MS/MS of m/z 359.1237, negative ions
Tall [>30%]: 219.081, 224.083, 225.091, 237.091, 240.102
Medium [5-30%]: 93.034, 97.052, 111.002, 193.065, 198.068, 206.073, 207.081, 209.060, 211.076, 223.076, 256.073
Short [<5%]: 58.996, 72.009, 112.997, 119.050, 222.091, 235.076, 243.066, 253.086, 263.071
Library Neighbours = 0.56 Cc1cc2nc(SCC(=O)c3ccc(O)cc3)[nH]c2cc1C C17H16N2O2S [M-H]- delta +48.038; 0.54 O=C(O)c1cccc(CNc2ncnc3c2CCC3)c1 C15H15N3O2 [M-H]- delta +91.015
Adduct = [M-H]-
Candidate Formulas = C12H21N6O5P (-0.4 ppm), C18H20N2O6 (-3.2 ppm), C17H26FO3PS (-4.0 ppm), C15H30Cl2O3S (+4.7 ppm); 47 CHNOPSFCl formulas within 5 ppm
Formula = C18H20N2O6
Class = Organic acids and derivatives > Carboxylic acids and derivatives > Amino acids, peptides, and analogues
Smiles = NC(Cc1ccc(O)c(-c2cc(CC(N)C(=O)O)ccc2O)c1)C(=O)O
Name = L,L-dityrosine
Instrument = Orbitrap ID-X
Collision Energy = NCE 60%
